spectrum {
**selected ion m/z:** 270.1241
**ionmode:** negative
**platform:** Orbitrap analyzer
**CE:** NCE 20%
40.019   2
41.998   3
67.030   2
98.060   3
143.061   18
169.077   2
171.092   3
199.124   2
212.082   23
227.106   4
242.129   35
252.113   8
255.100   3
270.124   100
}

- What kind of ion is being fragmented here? [M-H]-
- Which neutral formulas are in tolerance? C7H21N5O4S (-0.2 ppm), C10H17F4N3O (+2.2 ppm), C15H17N3O2 (-2.6 ppm); 8 CHNOPSFCl formulas within 5 ppm
- Deduce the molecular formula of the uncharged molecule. C15H17N3O2
- For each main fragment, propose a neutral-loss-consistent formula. 255.100 C14H13N3O2-; 252.113 C15H14N3O-; 242.129 C14H16N3O-; 212.082 C12H10N3O-; 171.092 C11H11N2-; 143.061 C9H7N2-; 41.998 CNO-
- Neutral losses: CH3 (a methyl radical) to 255.100, H2O (water) to 252.113, CO (carbon monoxide) to 242.129
- Any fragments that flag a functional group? 41.998 = cyanate
- Identify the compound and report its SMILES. CC(NC(=O)C1(O)CC1)c1ccc(-n2ccnc2)cc1
